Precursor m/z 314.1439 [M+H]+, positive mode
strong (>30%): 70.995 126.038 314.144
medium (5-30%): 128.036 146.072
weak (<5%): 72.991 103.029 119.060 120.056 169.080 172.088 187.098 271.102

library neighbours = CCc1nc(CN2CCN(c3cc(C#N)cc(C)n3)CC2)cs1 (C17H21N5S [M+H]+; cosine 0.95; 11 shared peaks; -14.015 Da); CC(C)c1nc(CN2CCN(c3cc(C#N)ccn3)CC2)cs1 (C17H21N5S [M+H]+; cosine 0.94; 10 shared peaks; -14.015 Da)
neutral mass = 313.1361
formula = C16H19N5S
precursor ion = C16H20N5S+
fragments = 271.102 C14H15N4S+, 187.098 C10H11N4+, 172.088 C10H10N3+, 146.072 C8H8N3+, 128.036 C8H4N2+, 126.038 C6H8NS+, 103.029 C6H3N2+
smiles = CCc1nc(CN2CCN(c3cc(C#N)ccn3)CC2)cs1
instrument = Bruker timsTOF Pro 2
collision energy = stepped 20/40/60 eV
ccs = 182.1
